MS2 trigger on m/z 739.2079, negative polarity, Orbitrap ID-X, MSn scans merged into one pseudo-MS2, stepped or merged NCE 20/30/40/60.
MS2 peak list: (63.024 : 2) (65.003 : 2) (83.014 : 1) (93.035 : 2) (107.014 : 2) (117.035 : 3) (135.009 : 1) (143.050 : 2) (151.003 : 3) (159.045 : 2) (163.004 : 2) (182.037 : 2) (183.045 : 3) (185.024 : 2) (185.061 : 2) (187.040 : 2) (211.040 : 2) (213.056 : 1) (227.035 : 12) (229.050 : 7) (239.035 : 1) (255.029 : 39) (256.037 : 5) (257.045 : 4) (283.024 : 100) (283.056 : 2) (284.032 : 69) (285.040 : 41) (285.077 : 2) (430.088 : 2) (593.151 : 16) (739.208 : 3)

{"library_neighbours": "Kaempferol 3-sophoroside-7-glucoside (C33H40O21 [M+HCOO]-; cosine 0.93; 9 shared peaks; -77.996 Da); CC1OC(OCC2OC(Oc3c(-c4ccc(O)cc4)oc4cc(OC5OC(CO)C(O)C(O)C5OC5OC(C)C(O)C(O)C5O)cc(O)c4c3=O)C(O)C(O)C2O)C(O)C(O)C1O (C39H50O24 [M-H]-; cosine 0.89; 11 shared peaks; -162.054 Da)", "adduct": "[M-H]-", "neutral_mass": "740.2164", "formula": "C33H40O19", "fragments": "593.151 C27H29O15-; 285.040 C15H9O6-; 284.032 C15H8O6-; 283.024 C15H7O6-; 255.029 C14H7O5-", "np_class": "Shikimates and Phenylpropanoids > Flavonoids > Flavonols", "smiles": "CC1OC(OCC2OC(Oc3c(-c4ccc(O)cc4)oc4cc(OC5OC(C)C(O)C(O)C5O)cc(O)c4c3=O)C(O)C(O)C2O)C(O)C(O)C1O", "name": "Robinin", "reported_from": "Melilotus officinalis, Phaseolus vulgaris, Oxytropis muricata, Melilotus albus and 12 more"}
